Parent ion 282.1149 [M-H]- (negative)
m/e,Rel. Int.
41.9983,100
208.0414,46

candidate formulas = C14H18FNO4 (+0.7 ppm), C10H17N7OS (+2.3 ppm), C8H22N5O2PS (-3.6 ppm); 13 CHNOPSFCl formulas within 5 ppm
formula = C14H18FNO4
fragments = 208.0414 C10H7FNO3-; 41.9983 CNO-
diagnostic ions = 41.9983 = cyanate
smiles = CC(C)(C)OC(=O)NC(CC(=O)O)c1ccc(F)cc1
instrument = Orbitrap ID-X, MSn scans merged into one pseudo-MS2
collision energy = merged NCE 15/20/40/60
